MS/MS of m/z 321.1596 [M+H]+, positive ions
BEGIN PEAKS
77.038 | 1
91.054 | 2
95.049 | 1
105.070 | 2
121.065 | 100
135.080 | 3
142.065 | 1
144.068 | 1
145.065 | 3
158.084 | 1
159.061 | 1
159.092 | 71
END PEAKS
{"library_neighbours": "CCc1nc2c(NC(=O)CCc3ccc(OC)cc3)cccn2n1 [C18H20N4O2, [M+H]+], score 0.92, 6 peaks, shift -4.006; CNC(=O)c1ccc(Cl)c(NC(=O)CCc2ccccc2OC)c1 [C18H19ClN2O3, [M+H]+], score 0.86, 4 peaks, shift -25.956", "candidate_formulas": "C20H20N2O2 (-0.5 ppm), C10H18F2N8O2 (+0.8 ppm), C13H20N8S (-2.6 ppm), C8H23F2N6O3P (-4.4 ppm); 19 CHNOPSFCl formulas within 5 ppm", "formula": "C20H20N2O2", "fragments": "159.092 C10H11N2+; 135.080 C9H11O+; 121.065 C8H9O+", "diagnostic_ions": "121.065 = methoxybenzyl", "smiles": "COc1ccc(CCC(=O)Nc2cccc3ccc(C)nc23)cc1", "instrument": "Orbitrap ID-X", "collision_energy": "NCE 60%"}
